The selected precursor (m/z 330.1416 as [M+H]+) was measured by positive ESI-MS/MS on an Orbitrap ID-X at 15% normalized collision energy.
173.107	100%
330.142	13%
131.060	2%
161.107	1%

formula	C18H17F2N3O
fragments	173.107 C11H13N2+
groups	amide; benzene ring; pyrazole; aryl fluoride
name	3,4-DIFLUORO-N-{[1-(PROPAN-2-YL)-1H-INDAZOL-3-YL]METHYL}BENZAMIDE
smiles	CC(C)n1nc(CNC(=O)c2ccc(F)c(F)c2)c2ccccc21
